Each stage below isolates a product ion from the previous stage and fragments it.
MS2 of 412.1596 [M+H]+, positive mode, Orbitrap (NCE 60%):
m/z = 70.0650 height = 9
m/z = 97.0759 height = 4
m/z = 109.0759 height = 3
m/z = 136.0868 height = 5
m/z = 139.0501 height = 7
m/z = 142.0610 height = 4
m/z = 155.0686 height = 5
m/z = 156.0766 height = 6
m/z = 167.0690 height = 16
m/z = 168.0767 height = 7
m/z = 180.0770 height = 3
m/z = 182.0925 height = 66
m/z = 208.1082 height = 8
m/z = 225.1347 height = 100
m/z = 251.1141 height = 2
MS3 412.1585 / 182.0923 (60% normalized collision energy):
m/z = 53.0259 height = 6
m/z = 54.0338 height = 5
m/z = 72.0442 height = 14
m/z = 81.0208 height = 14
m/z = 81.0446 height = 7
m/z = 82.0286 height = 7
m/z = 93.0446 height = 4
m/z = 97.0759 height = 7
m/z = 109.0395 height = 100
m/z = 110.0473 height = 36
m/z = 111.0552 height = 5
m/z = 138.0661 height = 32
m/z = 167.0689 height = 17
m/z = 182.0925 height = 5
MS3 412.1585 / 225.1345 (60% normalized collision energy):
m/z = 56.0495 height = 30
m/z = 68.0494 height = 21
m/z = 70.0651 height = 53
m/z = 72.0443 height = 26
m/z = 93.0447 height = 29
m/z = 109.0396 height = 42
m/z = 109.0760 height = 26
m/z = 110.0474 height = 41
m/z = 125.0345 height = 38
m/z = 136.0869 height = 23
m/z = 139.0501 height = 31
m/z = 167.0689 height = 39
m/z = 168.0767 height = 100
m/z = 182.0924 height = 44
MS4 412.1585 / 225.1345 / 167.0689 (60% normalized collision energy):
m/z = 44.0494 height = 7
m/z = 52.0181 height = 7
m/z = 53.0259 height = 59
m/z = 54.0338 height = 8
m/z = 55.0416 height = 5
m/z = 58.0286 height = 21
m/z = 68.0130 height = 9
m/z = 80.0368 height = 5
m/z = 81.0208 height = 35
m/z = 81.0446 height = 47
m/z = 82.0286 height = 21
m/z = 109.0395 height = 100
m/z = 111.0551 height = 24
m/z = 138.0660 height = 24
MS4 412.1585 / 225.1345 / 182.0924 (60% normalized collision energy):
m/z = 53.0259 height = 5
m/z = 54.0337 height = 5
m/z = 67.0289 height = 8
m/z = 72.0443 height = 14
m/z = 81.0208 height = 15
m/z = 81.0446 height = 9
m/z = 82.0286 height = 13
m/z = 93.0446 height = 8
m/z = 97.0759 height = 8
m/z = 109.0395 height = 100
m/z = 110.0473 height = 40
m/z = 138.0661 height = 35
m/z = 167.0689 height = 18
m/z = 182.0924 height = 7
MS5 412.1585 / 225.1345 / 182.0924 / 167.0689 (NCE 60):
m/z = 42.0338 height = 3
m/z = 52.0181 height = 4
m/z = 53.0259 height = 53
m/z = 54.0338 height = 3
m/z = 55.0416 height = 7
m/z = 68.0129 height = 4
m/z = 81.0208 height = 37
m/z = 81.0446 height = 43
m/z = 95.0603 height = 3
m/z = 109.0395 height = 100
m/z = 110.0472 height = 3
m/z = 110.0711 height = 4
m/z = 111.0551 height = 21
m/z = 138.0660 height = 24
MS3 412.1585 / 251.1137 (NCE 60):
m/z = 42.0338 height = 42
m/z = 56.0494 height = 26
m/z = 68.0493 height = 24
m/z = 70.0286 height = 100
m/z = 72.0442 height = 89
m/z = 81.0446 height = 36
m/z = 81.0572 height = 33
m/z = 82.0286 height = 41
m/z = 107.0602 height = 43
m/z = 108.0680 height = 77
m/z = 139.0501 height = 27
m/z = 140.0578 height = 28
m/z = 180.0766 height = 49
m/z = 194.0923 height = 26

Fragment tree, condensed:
C18H21F3N5O3+, minus C10H9F3N2O gives C8H12N3O2+
C18H21F3N5O3+, minus C8H4F3NO gives C10H17N4O2+, minus C3H8N gives C7H9N3O2+
C18H21F3N5O3+, minus C8H4F3NO gives C10H17N4O2+, minus C2H5N gives C8H12N3O2+, minus CH3 gives C7H9N3O2+
C18H21F3N5O3+, minus C7H6F3N gives C11H15N4O3+
Formula: C18H20F3N5O3
Smiles: COc1cc(N2CCN(C(=O)Nc3cccc(C(F)(F)F)c3)CC2)nc(OC)n1
